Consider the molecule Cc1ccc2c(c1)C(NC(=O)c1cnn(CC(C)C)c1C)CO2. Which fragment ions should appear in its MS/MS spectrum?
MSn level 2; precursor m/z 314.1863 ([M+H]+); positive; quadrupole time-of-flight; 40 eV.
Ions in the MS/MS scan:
83.0604:25 85.0409:6 105.0700:15 109.0405:94 126.0664:100 133.0655:12 182.1286:10 187.0511:3
Collision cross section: 186.2
